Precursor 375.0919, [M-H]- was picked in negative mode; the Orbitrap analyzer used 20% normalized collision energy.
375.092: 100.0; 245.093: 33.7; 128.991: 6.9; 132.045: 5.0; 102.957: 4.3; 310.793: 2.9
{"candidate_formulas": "C16H21FO7S (-0.1 ppm), C19H18ClFN2O3 (+0.5 ppm), C15H17ClN8S (+1.7 ppm), C15H19F3N4S2 (-3.0 ppm); 71 CHNOPSFCl formulas within 5 ppm", "formula": "C19H18ClFN2O3", "precursor_ion": "C19H17ClFN2O3-", "fragments": "245.093 C13H13N2O3-, 132.045 C8H6NO-, 128.991 C6H3ClF-", "rdbe": "11", "smiles": "O=C(Nc1ccc(CC(=O)N2CCOCC2)cc1)c1ccc(F)cc1Cl"}
